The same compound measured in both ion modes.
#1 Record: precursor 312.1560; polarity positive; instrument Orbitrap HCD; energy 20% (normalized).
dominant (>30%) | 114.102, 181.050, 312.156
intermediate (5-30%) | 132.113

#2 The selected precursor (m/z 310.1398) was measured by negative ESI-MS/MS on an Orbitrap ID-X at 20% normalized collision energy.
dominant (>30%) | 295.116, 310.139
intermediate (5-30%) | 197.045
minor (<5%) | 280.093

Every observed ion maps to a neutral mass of 311.1487 from 312.1560 as [M+H]+; 311.1471 from 310.1398 as [M-H]-.
1. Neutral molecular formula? C14H21N3O5
2. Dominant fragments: from the [M-H]- precursor, 295.116 C13H17N3O5-, 280.093 C12H14N3O5-, 197.045 C9H9O5-
3. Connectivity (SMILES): c1(C(=O)OCCCCN=C(N)N)cc(OC)c(O)c(OC)c1
4. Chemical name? Leonurine
